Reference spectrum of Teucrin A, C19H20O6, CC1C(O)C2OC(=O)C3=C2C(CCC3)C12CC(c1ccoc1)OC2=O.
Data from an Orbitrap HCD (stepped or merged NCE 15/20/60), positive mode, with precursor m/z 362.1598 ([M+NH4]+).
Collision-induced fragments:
[345.134, 100] <C19H21O6+> / [299.128, 21] <C18H19O4+> / [327.123, 19] <C19H19O5+> / [81.033, 8] <C5H5O+> / [95.049, 6] <C6H7O+> / [281.118, 4] <C18H17O3+> / [67.054, 4] <C5H7+> / [253.122, 3] <C17H17O2+> / [207.117, 3] <C16H15+> / [149.060, 2] <C9H9O2+> / [155.085, 2] <C12H11+> / [167.086, 2] <C13H11+>
